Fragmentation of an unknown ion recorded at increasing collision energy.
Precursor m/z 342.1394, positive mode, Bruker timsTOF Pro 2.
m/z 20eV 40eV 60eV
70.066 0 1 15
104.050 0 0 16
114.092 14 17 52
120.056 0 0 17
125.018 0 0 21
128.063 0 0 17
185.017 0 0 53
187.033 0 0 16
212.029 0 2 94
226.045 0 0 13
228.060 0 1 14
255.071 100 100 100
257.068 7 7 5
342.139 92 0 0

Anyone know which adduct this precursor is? [M+H]+. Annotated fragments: 255.071 C13H11N4S+; 226.045 C12H8N3S+; 212.029 C11H6N3S+; 114.092 C6H12NO+; 70.066 C4H8N+. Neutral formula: C17H19N5OS. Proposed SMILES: c1ccc(-c2nsc3c(NCCN4CCOCC4)ncnc23)cc1.
